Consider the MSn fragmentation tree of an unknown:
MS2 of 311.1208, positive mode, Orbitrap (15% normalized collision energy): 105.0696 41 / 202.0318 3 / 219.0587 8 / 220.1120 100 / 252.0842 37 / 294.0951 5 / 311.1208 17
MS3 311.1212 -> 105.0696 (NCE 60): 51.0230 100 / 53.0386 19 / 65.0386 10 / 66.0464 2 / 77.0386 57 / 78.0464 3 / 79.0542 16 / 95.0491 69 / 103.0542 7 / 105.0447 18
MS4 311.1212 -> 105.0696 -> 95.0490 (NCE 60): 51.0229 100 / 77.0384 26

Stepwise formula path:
C18H19N2OS+ -(C10H10N2OS)-> C8H9+
1. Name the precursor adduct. [M+H]+
2. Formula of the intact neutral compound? C18H18N2OS
3. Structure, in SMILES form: Cc1ccccc1Cn1cc(SCC(N)=O)c2ccccc21
